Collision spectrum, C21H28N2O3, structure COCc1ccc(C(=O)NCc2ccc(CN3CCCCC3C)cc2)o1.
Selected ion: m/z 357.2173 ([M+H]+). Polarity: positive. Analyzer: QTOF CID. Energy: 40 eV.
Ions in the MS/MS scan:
81.0338 ... 292 / 109.0292 ... 263 / 111.0449 ... 354 / 118.0658 ... 81 / 119.0865 ... 129 / 123.0085 ... 79 / 139.0400 ... 999 / 148.0765 ... 396 / 170.0734 ... 65 / 201.0913 ... 76 / 226.0868 ... 75 / 258.1128 ... 339.
